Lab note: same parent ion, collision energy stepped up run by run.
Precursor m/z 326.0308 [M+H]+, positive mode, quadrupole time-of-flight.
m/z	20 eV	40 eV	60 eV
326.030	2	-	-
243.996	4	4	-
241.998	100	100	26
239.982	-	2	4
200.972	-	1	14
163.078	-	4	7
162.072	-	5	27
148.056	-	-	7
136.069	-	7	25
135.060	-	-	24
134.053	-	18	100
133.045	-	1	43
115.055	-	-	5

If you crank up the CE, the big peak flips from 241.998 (C10H10BrFN+) to 134.053 (C9H7F+).
1. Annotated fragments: 241.998 C10H10BrFN+; 200.972 C8H7BrF+; 162.072 C10H9FN+; 136.069 C9H9F+; 134.053 C9H7F+; 133.045 C9H6F+
2. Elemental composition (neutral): C13H13BrFN3O
3. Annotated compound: 5-bromo-8-fluoro-2-[(5-methyl-1,3,4-oxadiazol-2-yl)methyl]-1,2,3,4-tetrahydroisoquinoline
4. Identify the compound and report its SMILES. c1(CN2CCc3c(Br)ccc(F)c3C2)nnc(C)o1
